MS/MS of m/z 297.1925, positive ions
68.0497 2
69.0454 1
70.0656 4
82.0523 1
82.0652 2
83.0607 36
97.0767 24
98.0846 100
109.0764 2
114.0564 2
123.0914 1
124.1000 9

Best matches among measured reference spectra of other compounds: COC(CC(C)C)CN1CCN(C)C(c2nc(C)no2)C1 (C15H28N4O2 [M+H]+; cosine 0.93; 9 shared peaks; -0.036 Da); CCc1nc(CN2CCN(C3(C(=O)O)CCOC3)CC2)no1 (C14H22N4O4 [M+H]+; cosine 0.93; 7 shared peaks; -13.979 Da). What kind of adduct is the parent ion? [M+H]+. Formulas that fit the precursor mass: C14H24N4O3 (+1.3 ppm), C11H25FN4O4 (-2.6 ppm), C12H29N2O4P (-4.3 ppm), C8H25N8O2P (+4.8 ppm), C13H29ClN2O3 (-4.9 ppm); 12 CHNOPSFCl formulas within 10 ppm. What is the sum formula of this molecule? C14H24N4O3. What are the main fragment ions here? 124.1000 C7H12N2+; 98.0846 C5H10N2+; 97.0767 C5H9N2+; 83.0607 C4H7N2+; 70.0656 C4H8N+. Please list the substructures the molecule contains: carboxylic acid; tertiary amine; piperazine. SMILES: Cc1noc(C2CN(C(CC(C)C)C(=O)O)CCN2C)n1. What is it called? 4-methyl-2-[4-methyl-3-(3-methyl-1,2,4-oxadiazol-5-yl)piperazin-1-yl]pentanoic acid. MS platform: Bruker timsTOF Pro 2. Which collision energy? 60 eV. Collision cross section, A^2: 169.3.
